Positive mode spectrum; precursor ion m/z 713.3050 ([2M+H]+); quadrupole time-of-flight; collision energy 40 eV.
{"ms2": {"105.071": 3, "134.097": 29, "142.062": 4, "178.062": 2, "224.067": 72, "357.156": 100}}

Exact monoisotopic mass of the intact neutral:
356.1485
Proposed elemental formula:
C18H20N4O4
Anyone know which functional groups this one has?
carboxylic acid, amide, lactam, benzene ring, pyrazole
Can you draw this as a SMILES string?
O=C(O)Cn1ccc(NC(=O)C2CC(=O)N(CCc3ccccc3)C2)n1
